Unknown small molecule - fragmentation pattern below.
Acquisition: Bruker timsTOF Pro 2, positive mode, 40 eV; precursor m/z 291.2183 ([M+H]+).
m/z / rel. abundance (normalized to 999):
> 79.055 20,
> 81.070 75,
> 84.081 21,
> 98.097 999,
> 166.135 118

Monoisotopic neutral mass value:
290.2107
What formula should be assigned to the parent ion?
C16H27N4O+
Major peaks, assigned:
166.135 C9H16N3+; 98.097 C6H12N+; 81.070 C6H9+
Fragment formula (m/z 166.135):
C9H16N3+
Anyone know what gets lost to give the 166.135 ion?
C7H11NO
Characteristic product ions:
84.081 = tetrahydropyridinium (piperidine type)
Based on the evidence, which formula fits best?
C16H26N4O
RDBE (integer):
6
Substructure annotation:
amide, primary amine, piperidine, pyrazole
Structure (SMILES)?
Cn1nccc1C1CCN(C(=O)C2(N)CCCCC2)CC1
